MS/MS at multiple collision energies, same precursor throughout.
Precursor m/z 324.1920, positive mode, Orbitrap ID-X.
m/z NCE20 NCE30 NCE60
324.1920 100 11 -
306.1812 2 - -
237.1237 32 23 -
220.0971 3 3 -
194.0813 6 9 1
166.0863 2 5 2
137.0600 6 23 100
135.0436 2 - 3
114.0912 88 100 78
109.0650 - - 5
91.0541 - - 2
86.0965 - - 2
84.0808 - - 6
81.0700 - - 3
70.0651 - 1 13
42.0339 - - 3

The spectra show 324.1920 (C16H26N3O4+) as the strongest signal at low energy, with 137.0600 (C8H9O2+) taking its place at high energy.
Adduct	[M+H]+
Fragments	237.1237 C12H17N2O3+, 137.0600 C8H9O2+, 114.0912 C6H12NO+, 70.0651 C4H8N+
Formula	C16H25N3O4
Smiles	COc1cccc(CNCCN2CCOCC2)c1OCC(N)=O
